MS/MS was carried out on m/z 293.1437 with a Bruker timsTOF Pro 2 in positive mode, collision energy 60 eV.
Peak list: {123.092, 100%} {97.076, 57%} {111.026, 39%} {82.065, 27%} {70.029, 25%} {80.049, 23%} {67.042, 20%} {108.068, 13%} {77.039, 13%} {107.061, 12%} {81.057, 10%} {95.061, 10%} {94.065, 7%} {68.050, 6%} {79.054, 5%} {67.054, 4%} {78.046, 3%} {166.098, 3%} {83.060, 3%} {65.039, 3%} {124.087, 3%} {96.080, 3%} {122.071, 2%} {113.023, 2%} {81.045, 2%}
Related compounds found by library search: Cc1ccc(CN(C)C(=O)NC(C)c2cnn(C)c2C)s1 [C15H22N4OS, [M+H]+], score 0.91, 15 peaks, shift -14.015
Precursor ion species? [M+H]+
Anyone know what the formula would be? C14H20N4OS
How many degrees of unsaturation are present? 7
Give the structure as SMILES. Cc1ccsc1CNC(=O)NC(C)c1cn(C)nc1C
